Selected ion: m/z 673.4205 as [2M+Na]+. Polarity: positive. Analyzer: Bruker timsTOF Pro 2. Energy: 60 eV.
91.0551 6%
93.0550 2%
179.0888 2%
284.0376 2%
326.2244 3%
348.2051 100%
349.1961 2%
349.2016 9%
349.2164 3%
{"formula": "C20H27N3O", "precursor_ion": "C40H54N6NaO2+", "name": "6-(3,5-dimethyladamantane-1-carbonyl)-5H,6H,7H,8H-pyrido[4,3-d]pyrimidine", "smiles": "CC12CC3CC(C)(C1)CC(C(=O)N1CCc4ncncc4C1)(C3)C2"}
